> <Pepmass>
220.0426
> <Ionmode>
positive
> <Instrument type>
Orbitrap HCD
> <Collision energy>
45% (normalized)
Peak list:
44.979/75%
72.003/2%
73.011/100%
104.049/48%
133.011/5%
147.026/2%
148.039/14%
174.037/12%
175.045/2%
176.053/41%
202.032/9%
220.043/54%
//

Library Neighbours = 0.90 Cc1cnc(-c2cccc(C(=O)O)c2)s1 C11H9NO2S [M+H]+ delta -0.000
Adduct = [M+H]+
Neutral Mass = 219.0354
Candidate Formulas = C11H9NO2S (-0.3 ppm), C5H8F3NO5 (-0.6 ppm), C6H10ClN5S (+3.6 ppm), C8H7F2NO4 (+4.6 ppm); 6 CHNOPSFCl formulas within 5 ppm
Formula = C11H9NO2S
Smiles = OC(=O)c1ccc(-c2nc(C)cs2)cc1
